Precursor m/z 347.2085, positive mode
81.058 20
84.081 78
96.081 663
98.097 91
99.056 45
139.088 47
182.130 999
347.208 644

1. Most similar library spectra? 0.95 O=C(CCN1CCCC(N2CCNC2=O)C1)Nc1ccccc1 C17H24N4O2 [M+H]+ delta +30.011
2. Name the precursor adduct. [M+H]+
3. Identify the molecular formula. C18H26N4O3
4. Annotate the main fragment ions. 182.130 C9H16N3O+; 139.088 C7H11N2O+; 99.056 C4H7N2O+; 98.097 C6H12N+; 96.081 C6H10N+; 84.081 C5H10N+
5. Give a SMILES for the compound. COc1ccccc1NC(=O)CCN1CCCC(N2CCNC2=O)C1
6. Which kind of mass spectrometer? Bruker timsTOF Pro 2
7. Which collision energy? stepped 20/40/60 eV
8. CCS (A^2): 183.7
